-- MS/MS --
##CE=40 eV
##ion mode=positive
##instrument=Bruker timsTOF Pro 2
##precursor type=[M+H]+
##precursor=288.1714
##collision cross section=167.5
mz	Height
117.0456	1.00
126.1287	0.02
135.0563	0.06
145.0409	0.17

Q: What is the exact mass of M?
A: 287.1634
Q: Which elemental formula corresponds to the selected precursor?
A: C16H22N3O2+
Q: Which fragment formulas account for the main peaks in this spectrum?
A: 145.0409 C8H5N2O+; 117.0456 C7H5N2+
Q: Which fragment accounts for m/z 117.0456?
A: C7H5N2+
Q: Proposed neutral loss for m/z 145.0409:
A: C8H17NO
Q: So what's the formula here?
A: C16H21N3O2
Q: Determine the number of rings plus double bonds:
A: 8
Q: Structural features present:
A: amide; alcohol; pyridine; piperidine
Q: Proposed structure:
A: O=C(c1ccc2cc[nH]c2n1)N1CCC(CC)(CO)CC1
